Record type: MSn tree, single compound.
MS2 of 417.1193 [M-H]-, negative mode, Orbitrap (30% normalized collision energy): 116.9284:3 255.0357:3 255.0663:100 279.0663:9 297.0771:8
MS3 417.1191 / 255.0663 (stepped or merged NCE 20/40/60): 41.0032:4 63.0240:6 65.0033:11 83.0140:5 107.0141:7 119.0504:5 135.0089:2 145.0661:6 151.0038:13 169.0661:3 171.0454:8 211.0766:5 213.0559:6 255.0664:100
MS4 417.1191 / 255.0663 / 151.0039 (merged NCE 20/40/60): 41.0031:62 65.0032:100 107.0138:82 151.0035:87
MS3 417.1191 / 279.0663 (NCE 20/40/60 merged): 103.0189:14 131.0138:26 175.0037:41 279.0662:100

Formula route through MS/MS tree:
C21H21O9-, minus C6H10O5 gives C15H11O4-, minus C8H8 gives C7H3O4-
C21H21O9-, minus C4H10O5 gives C17H11O4-
1. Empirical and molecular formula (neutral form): C21H22O9
2. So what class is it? Phenylpropanoids and polyketides > Flavonoids
3. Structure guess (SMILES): O=C1CC(c2ccccc2)Oc2cc(OC3OC(CO)C(O)C(O)C3O)cc(O)c21
4. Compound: Pinocembrin-7-O-D-glucoside
5. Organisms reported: Viscum articulatum, Viscum coloratum
